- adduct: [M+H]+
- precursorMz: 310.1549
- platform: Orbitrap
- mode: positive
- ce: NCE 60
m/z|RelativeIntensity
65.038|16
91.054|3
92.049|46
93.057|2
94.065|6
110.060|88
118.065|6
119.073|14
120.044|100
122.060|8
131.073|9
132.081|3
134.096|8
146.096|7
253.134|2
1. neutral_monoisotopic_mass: 309.1477
2. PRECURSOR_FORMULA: C18H20N3O2+
3. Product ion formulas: 134.096 C9H12N+; 131.073 C9H9N+; 120.044 C7H6NO+; 119.073 C8H9N+; 92.049 C6H6N+
4. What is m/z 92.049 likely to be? C6H6N+
5. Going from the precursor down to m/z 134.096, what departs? C9H8N2O2
6. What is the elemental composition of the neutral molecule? C18H19N3O2
7. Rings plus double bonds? 11
8. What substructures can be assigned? amide, lactam, benzene ring, pyridine, piperazine
9. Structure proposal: Cc1ccc(N2CCN(C(=O)c3ccc(C)nc3)CC2=O)cc1
